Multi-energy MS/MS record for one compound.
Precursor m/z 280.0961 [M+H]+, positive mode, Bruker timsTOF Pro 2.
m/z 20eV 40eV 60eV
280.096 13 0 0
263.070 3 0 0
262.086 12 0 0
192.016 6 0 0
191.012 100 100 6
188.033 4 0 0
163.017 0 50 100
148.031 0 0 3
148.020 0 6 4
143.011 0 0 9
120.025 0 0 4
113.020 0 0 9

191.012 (C8H3F4O+) dominates at low energy and 163.017 (C7H3F4+) at high energy.
Major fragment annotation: 262.086 C12H12F4NO+; 191.012 C8H3F4O+; 163.017 C7H3F4+
Write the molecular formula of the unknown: C12H13F4NO2
Enter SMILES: CCC(CO)NC(=O)c1ccc(F)cc1C(F)(F)F
